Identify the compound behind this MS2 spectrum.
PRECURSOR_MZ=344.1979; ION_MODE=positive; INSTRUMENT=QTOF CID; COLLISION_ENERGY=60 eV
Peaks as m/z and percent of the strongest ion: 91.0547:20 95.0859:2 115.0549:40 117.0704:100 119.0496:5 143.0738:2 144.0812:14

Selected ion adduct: [M+H]+. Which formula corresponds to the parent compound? C19H25N3O3. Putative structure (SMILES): Cc1ccc(-c2nc(CNC(=O)NCCC3CCCCO3)co2)cc1.
